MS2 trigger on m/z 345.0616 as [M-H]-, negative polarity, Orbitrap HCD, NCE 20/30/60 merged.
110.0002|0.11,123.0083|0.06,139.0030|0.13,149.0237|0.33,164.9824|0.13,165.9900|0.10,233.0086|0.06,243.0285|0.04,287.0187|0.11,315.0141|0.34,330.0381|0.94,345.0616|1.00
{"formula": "C17H14O8", "np_class": "Shikimates and Phenylpropanoids; Flavonoids", "smiles": "COc1c(O)ccc(O)c1-c1cc(=O)c2c(O)cc(O)c(OC)c2o1", "name": "Ganhuangenin", "reported_from": "Scutellaria baicalensis, Scutellaria viscidula, Scutellaria lateriflora"}
